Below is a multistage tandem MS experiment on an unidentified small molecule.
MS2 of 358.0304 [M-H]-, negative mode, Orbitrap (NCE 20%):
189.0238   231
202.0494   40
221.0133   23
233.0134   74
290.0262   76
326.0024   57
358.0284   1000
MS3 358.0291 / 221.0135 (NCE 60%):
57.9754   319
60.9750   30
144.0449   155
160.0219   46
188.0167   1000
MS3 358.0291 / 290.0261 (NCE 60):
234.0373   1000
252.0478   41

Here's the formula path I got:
C18H13ClNO3S-, minus CH5ClO gives C17H8NO2S-
- What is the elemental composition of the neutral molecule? C18H14ClNO3S
- Structural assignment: COC(=O)C1C(=O)c2ccccc2N=C1SCc1ccccc1Cl
